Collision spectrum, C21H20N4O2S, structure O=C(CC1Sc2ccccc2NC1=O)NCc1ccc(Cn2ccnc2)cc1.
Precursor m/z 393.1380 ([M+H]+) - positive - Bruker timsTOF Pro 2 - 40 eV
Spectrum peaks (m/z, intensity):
# m/z|height|ion
93.070|8|C7H9+
120.081|63|C8H10N+
136.022|10|C7H6NS+
164.017|100|C8H6NOS+
166.013|5|
178.033|8|C9H8NOS+
188.017|11|C10H6NOS+
206.028|57|C10H8NO2S+
